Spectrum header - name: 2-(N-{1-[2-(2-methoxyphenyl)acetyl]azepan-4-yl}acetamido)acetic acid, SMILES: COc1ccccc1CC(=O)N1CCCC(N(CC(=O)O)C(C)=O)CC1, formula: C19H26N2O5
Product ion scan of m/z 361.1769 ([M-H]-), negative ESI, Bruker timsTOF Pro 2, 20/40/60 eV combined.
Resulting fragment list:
strong (>30%): 171.114 [C8H15N2O2-] 319.166 [C17H23N2O4-] 361.176 [C19H25N2O5-]
medium (5-30%): 106.042 [C7H6O-] 133.030 [C8H5O2-] 302.162 [C17H22N2O3-] 317.186 [C18H25N2O3-]
weak (<5%): 213.124 [C10H17N2O3-]
Collision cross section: 191.2
